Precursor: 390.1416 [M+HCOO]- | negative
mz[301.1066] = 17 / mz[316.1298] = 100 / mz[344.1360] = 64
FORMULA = C16H19N5O4
FRAGMENTS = 344.1360 C16H18N5O4-
SMILES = COc1ccc(C(=O)NC2CCC(C(=O)O)CC2)cc1-n1cnnn1
INSTRUMENT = Orbitrap ID-X
COLLISION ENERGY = NCE 20
